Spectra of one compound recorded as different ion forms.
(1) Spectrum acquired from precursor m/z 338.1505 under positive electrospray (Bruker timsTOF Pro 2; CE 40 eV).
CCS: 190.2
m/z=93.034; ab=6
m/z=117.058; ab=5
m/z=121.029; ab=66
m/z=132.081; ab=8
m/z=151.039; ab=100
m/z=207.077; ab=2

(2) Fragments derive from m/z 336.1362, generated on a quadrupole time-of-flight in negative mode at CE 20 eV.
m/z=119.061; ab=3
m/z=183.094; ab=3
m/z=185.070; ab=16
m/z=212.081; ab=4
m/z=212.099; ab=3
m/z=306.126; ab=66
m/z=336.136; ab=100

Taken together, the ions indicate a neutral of 337.1432 from 338.1505 as [M+H]+; 337.1435 from 336.1362 as [M-H]-.
FORMULA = C19H19N3O3
FRAGMENTS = from the [M-H]- precursor, 306.126 C18H16N3O2-
SMILES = C1OCCc2c1coc2C(=O)Nc1cnn(-c2ccc(C)cc2C)c1
